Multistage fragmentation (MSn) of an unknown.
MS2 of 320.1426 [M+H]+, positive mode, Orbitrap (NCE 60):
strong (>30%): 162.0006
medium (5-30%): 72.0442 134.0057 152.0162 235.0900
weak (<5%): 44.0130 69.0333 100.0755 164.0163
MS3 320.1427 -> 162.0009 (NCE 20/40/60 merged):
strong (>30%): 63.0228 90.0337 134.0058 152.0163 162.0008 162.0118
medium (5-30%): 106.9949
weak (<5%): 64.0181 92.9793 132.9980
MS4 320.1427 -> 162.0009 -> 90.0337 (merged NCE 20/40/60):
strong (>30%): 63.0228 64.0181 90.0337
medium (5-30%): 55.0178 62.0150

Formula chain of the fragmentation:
C16H22N3O2S+ -(C8H18N2O)-> C8H4NOS+ -(C2OS)-> C6H4N+
- Formula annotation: C16H21N3O2S
- In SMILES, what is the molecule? CCN(CC)C(=O)c1cccc(NC(=S)NC(=O)C2CC2)c1
- Annotated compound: 3-{[(cyclopropylcarbonyl)carbamothioyl]amino}-N,N-diethylbenzamide
